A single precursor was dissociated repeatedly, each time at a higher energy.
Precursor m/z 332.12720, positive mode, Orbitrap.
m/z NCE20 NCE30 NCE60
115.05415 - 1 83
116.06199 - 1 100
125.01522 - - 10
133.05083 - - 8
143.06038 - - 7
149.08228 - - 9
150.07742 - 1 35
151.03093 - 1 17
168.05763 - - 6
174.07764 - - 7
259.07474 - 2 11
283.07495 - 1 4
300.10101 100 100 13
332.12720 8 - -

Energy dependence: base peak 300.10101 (C15H15ClN5+) at low CE -> 116.06199 (C9H8+) at high CE.
- Which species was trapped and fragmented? [M+H]+
- Which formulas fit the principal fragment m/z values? 300.10101 C15H15ClN5+, 151.03093 C9H8Cl+, 150.07742 C6H8N5+, 116.06199 C9H8+, 115.05415 C9H7+
- Provide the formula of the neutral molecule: C16H18ClN5O
- 2D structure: COC(C)(CNc1ncnc2c1cnn2C)c1cccc(Cl)c1
